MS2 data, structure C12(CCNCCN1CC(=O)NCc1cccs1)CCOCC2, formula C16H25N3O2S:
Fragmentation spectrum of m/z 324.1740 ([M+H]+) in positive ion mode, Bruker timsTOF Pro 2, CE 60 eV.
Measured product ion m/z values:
97.0111  100 | 85.0763  11 | 81.0699  8 | 99.0069  5 | 79.0538  5 | 77.0389  2
